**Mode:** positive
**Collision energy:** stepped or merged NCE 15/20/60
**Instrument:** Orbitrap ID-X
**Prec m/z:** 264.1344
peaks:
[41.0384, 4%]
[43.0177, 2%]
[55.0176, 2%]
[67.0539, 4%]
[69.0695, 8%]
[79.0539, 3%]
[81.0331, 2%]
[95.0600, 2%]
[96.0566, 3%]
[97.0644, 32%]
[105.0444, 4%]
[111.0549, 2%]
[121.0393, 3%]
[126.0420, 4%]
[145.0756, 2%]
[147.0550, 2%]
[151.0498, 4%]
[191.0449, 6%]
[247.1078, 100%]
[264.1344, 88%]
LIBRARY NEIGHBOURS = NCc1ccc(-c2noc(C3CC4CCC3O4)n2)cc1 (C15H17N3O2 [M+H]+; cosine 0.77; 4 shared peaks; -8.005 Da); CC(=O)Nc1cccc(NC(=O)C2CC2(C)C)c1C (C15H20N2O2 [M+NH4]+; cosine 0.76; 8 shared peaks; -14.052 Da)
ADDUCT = [M+H]+
FORMULA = C13H17N3O3
FRAGMENTS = 247.1078 C13H15N2O3+, 191.0449 C9H7N2O3+, 97.0644 C6H9O+, 69.0695 C5H9+, 41.0384 C3H5+
SMILES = COc1ncc(NC(=O)C2CC2(C)C)cc1C(N)=O
